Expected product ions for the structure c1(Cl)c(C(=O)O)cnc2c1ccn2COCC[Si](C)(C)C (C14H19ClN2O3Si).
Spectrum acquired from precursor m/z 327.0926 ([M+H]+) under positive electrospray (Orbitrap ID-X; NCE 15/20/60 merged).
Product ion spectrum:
m/z (Th)	Int.	ion
73.0466	15.9	C3H9Si+
91.0572	28.8
138.0104	5.3
163.9896	2.8	C8H3ClNO+
165.0213	14.4	C8H6ClN2+
169.0162	2.5	C7H6ClN2O+
179.0006	10.7	C8H4ClN2O+
181.0162	3.9	C8H6ClN2O+
209.0112	100.0	C9H6ClN2O2+
253.0196	2.1
271.0304	2.5
299.0617	2.3	C12H16ClN2O3Si+
